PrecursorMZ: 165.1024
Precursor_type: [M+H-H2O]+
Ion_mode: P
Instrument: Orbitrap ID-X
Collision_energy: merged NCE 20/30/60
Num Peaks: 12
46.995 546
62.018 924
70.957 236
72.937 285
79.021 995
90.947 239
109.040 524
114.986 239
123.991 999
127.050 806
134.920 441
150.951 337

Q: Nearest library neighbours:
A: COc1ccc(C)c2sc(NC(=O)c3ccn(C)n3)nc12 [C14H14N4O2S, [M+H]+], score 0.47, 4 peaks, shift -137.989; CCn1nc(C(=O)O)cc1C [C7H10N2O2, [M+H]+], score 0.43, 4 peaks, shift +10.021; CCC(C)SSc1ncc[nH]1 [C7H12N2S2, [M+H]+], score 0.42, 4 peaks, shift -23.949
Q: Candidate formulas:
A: C9H14N2O2 (+0.9 ppm)
Q: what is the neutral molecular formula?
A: C9H14N2O2
Q: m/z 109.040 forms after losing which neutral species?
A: C4H8
Q: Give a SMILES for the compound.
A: CCC(C)n1nc(C(=O)O)cc1C
